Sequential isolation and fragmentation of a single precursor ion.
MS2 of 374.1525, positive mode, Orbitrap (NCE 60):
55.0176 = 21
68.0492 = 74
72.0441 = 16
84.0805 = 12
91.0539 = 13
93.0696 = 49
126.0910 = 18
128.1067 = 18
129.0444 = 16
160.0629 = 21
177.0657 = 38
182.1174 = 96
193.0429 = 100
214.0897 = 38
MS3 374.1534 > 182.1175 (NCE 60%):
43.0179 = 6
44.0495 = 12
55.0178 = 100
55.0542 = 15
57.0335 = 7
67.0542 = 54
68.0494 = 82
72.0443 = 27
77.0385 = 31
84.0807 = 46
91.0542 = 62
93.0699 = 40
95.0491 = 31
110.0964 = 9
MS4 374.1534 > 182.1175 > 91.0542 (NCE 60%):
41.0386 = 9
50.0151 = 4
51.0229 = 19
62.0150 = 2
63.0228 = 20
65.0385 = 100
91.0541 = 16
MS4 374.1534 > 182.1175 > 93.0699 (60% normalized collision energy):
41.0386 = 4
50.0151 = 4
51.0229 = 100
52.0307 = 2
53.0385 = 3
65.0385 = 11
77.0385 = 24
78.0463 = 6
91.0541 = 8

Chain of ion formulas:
C19H24N3O3S+ -(C9H8N2OS)-> C10H16NO2+ -(C3H9NO2)-> C7H7+
C19H24N3O3S+ -(C9H8N2OS)-> C10H16NO2+ -(C3H7NO2)-> C7H9+
Adduct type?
[M+H]+
What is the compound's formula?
C19H23N3O3S
Which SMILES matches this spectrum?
O=C(CCSCc1nc(=O)c2ccccc2[nH]1)N1C2CCC1CC(O)C2
